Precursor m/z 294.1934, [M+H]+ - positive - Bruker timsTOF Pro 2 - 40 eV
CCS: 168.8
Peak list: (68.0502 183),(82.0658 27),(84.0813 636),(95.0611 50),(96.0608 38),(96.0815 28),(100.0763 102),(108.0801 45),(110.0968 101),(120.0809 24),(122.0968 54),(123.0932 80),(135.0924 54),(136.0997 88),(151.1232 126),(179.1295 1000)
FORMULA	C14H23N5O2
SMILES	Cn1cc(CN2CCCCC2C(=O)N2CCOCC2)nn1
